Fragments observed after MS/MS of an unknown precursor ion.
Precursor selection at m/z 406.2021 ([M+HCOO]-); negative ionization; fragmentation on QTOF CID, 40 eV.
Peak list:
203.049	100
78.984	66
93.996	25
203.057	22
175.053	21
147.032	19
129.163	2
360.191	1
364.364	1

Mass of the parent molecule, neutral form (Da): 361.2035. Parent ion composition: C17H32N3O6S-. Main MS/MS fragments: 203.049 C7H11N2O3S-; 93.996 CH4NO2S-. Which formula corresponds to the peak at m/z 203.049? C7H11N2O3S-. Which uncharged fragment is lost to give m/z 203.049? C10H21NO3. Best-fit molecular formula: C16H31N3O4S. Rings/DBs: 3. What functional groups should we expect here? sulfonamide; urea; pyrrolidine. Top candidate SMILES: C(C)COC1CCCN(C(=O)NCC2CCN(S(C)(=O)=O)C2)CC1. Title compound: N-[(1-methanesulfonylpyrrolidin-3-yl)methyl]-4-propoxyazepane-1-carboxamide.
